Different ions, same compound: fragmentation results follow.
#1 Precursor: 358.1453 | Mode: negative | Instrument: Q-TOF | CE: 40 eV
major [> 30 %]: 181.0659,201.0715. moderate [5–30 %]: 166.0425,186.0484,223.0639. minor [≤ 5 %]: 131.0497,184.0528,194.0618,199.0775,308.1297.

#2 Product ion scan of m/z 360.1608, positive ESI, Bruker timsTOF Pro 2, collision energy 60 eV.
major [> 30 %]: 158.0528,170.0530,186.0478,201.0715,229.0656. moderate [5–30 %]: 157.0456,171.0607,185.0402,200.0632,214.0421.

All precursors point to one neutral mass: 359.1526 from 358.1453 as [M-H]-; 359.1535 from 360.1608 as [M+H]+.
formula: C20H22FNO4
fragments: from the [M-H]- precursor, 223.0639 C14H9NO2-, 186.0484 C12H7FO-, 181.0659 C13H9O-, 166.0425 C12H6O-
smiles: COc1ccc(-c2ccc(C(=O)NCC3(O)CCOCC3)c(F)c2)cc1
name: 3-fluoro-N-[(4-hydroxyoxan-4-yl)methyl]-4'-methoxy-[1,1'-biphenyl]-4-carboxamide
